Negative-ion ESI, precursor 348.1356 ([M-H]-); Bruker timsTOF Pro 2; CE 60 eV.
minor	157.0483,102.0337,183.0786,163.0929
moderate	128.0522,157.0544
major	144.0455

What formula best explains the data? C20H19N3O3
Annotate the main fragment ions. 157.0544 C10H7NO-; 144.0455 C9H6NO-; 128.0522 C9H6N-
Molecular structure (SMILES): N(C(=O)Cn1ccc(=O)c2ccccc21)c1cccc(C(=O)N(C)C)c1
